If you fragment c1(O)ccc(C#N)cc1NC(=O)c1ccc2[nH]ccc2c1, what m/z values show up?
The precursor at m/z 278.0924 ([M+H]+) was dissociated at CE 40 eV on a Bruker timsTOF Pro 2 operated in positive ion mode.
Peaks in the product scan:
116.050,100 [C8H6N+]
144.045,86 [C9H6NO+]
118.066,37 [C8H8N+]
105.045,32 [C6H5N2+]
133.040,15 [C7H5N2O+]
91.055,12
89.039,7
161.036,3 [C8H5N2O2+]
Collision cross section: 239.6
